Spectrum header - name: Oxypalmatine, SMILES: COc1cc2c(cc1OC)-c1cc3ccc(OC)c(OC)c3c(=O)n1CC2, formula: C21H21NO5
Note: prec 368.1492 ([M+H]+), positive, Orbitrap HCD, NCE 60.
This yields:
strong (>30%): 338.1023 310.1075
medium (5-30%): 294.0764
weak (<5%): 295.0841 324.1231 322.0709 323.0788 291.0893 308.0918 336.1231 292.0971 266.0811
